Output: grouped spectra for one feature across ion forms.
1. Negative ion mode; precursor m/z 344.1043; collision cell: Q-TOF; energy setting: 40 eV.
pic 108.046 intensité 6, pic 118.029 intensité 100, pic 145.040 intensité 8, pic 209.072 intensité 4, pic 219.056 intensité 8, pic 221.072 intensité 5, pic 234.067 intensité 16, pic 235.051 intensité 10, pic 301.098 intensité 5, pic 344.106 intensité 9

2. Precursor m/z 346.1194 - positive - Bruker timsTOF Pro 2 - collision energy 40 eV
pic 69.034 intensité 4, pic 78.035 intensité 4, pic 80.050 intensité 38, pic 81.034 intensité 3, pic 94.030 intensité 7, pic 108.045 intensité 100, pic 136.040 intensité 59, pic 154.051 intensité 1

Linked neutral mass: 345.1116 from 344.1043 as [M-H]-, 345.1121 from 346.1194 as [M+H]+
Formula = C20H15N3O3
Fragments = from the [M+H]+ precursor, 136.040 C7H6NO2+, 108.045 C6H6NO+, 94.030 C5H4NO+, 80.050 C5H6N+, 78.035 C5H4N+
Smiles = N#Cc1ccc(Oc2cccc(NC(=O)c3ncoc3C3CC3)c2)cc1
Name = N-[3-(4-cyanophenoxy)phenyl]-5-cyclopropyl-1,3-oxazole-4-carboxamide
